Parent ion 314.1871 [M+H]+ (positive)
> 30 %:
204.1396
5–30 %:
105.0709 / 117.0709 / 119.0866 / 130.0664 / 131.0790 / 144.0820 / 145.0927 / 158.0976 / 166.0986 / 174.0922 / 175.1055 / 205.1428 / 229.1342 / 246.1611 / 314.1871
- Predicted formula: C18H23N3O2
- Give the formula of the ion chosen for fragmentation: C18H24N3O2+
- 2D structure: CCc1ccc(C2CN(Cc3noc(C4CC4)n3)CCO2)cc1
- Name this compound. 4-[(5-cyclopropyl-1,2,4-oxadiazol-3-yl)methyl]-2-(4-ethylphenyl)morpholine
- MS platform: Bruker timsTOF Pro 2
- CE: 20/40/60 eV combined
- Collision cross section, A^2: 184.3
